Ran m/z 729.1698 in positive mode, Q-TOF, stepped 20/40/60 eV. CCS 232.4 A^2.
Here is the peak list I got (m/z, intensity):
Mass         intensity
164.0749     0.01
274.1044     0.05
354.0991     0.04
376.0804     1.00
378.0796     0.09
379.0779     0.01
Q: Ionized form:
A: [2M+Na]+
Q: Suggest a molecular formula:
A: C14H18F3NO4S
Q: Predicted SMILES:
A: O=C(COc1ccc(C(F)(F)F)cc1)N(C)C(C)CS(C)(=O)=O
